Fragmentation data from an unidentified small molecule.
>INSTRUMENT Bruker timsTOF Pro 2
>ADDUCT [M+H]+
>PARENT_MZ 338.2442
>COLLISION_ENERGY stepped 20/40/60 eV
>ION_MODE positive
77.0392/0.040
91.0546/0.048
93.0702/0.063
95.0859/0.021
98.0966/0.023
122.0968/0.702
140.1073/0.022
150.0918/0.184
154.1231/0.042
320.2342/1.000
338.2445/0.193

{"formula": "C18H31N3O3", "smiles": "C1(C2(O)CCN(CC(=O)NCCCN3CCCCCC3=O)C2)CC1"}
